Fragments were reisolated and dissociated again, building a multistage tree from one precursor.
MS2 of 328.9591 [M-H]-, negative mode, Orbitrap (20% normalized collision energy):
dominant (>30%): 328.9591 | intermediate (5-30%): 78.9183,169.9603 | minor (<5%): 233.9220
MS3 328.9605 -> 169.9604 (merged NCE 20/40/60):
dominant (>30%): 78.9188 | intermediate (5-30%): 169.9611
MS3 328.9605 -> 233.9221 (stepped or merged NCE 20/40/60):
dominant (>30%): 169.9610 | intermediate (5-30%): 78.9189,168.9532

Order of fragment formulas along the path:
C11H10BrN2O3S- -(C5H5NO3S)-> C6H5BrN-
C11H10BrN2O3S- -(C5H5NO)-> C6H5BrNO2S-
{"formula": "C11H11BrN2O3S", "smiles": "N(c1ccc(Br)cc1)S(=O)(=O)c1c(C)noc1C"}
